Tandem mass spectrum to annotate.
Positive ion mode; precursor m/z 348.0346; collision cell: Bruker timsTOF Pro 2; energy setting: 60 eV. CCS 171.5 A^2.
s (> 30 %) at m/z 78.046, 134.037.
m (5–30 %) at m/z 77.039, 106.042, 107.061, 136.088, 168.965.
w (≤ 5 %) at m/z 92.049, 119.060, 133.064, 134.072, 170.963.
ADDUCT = [M+H]+
NEUTRAL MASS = 347.0269
PRECURSOR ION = C15H15BrN3O2+
FRAGMENTS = 134.037 C6H4N3O+, 107.061 C6H7N2+, 106.042 C5H4N3+, 78.046 C6H6+, 77.039 C6H5+
DIAGNOSTIC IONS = 77.039 = phenyl
FORMULA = C15H14BrN3O2
RDBE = 10
GROUPS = carboxylic acid; tertiary amine; benzene ring; aryl bromide
SMILES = c1cc(Br)cc(C(C(=O)O)N2CCc3nccnc3C2)c1
